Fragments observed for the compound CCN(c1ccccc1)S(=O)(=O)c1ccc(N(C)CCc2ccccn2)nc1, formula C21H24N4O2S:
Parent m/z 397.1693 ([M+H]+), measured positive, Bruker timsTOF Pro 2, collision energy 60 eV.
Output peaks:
{"mz_values": [78.0343,106.0654,108.0688,119.0608,120.0691,134.0970],
 "intensity_values": [10,100,8,2,31,3],
 "assignment": ["C5H4N+","C7H8N+","C6H8N2+","C7H7N2+","C7H8N2+",""]}
